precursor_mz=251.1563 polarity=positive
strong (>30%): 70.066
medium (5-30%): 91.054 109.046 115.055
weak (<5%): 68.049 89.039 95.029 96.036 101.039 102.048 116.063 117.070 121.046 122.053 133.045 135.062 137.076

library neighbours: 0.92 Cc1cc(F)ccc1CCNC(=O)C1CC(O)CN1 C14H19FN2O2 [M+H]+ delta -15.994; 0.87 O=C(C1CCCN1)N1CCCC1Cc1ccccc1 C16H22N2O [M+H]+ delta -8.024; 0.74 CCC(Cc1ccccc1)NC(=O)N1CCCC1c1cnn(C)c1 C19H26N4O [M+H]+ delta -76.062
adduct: [M+H]+
formula: C14H19FN2O
fragments: 137.076 C9H10F+; 135.062 C9H8F+; 109.046 C7H6F+; 91.054 C7H7+; 70.066 C4H8N+
smiles: Cc1cc(CCNC(=O)C2CCCN2)ccc1F
instrument: Bruker timsTOF Pro 2
collision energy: 60 eV
ccs: 160.8
